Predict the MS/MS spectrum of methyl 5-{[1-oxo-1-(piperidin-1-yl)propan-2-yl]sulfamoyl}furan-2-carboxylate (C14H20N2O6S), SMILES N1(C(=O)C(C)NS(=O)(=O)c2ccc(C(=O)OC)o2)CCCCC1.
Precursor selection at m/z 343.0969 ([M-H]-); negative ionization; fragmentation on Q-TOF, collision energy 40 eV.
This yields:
| m/z | rel. int. |
|---|---|
| 125.025 | 100 |
| 110.000 | 22 |
| 139.026 | 16 |
| 124.004 | 16 |
| 343.097 | 3 |
Collision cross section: 178.7
